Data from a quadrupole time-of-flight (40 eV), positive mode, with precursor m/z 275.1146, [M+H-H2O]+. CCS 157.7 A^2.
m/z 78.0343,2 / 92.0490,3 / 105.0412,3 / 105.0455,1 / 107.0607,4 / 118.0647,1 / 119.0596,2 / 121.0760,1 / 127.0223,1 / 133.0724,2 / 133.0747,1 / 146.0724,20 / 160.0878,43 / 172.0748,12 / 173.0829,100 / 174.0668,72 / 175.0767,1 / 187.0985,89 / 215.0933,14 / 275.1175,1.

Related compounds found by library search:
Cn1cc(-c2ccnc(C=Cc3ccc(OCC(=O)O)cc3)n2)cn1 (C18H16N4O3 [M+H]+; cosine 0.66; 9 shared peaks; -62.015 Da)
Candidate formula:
C13H16N4O4
Key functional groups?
ester, amide, alcohol, methoxy, pyrazole, pyrimidine
Tentative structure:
C(=O)(OC)C(CO)NC(=O)c1cnn2c(C)cc(C)nc12
